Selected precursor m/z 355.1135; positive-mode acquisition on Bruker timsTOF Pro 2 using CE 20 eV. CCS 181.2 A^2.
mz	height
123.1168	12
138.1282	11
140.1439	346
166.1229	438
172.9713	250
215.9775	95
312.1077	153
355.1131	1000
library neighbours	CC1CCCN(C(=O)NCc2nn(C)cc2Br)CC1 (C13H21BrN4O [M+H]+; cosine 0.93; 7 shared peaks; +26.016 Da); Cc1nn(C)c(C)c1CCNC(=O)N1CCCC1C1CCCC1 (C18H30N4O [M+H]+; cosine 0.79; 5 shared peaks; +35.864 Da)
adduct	[M+H]+
formula	C15H23BrN4O
fragments	215.9775 C6H7BrN3O+; 172.9713 C5H6BrN2+; 166.1229 C10H16NO+; 140.1439 C9H18N+
rdbe	6
smiles	Cn1cc(Br)c(CNC(=O)N2CCC(C3CCCC3)C2)n1
